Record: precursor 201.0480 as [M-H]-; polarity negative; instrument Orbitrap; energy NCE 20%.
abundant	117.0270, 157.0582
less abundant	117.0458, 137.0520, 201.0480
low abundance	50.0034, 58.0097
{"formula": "C8H8F2N2O2", "rdbe": "5", "groups": "carboxylic acid; pyrazole", "smiles": "O=C(O)c1cn(C2CC2)nc1C(F)F"}
